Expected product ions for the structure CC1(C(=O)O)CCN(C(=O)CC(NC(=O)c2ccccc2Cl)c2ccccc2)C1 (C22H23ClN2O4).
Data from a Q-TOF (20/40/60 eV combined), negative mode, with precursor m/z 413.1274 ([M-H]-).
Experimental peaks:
128.0720	435	C6H10NO2-
146.0614	61	C9H8NO-
154.0059	71	C7H5ClNO-
214.1247	180	C14H16NO-
258.1146	339	C15H16NO3-
369.1387	46	C21H22ClN2O2-
413.1291	999	C22H22ClN2O4-
Collision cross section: 194.6
